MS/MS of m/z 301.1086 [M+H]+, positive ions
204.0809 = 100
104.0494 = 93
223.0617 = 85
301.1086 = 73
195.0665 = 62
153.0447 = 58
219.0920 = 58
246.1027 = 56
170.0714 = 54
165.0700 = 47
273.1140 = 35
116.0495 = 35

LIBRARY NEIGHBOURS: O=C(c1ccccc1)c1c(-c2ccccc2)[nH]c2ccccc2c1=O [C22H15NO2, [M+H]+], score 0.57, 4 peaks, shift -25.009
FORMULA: C18H12N4O
NEUTRAL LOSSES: CO (carbon monoxide) to 273.1140, C6H6 (benzene) to 223.0617
SMILES: O=c1ncnc2[nH]c(-c3ccccc3)c(-c3ccccc3)nc1-2
NAME: 6,7-diphenylpteridin-4-ol
INSTRUMENT: Orbitrap ID-X
COLLISION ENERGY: 60% (normalized)
